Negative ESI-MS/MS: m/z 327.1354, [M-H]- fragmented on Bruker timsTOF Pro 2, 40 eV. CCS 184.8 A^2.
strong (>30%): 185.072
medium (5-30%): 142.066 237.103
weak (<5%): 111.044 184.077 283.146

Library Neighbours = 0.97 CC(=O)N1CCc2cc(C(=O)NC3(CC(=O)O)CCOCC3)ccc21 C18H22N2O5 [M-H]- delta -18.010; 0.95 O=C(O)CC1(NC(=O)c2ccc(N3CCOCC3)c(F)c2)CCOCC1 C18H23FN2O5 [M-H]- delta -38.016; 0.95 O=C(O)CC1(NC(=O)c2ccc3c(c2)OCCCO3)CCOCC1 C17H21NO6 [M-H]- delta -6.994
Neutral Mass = 328.1423
Formula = C18H20N2O4
Smiles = Cc1ccc2cc(C(=O)NC3(CC(=O)O)CCOCC3)ccc2n1
